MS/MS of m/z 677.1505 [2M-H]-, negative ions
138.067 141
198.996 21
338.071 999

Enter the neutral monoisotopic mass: 339.0786. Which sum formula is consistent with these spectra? C15H15ClFN3O3. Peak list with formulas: 138.067 C6H8N3O-. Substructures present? carboxylic acid, amide, benzene ring, pyrazole, aryl fluoride, aryl chloride. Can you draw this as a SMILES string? Cc1cc(C(=O)NC(CC(=O)O)c2ccc(Cl)c(F)c2)n(C)n1. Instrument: Bruker timsTOF Pro 2. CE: stepped 20/40/60 eV. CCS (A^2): 245.2.
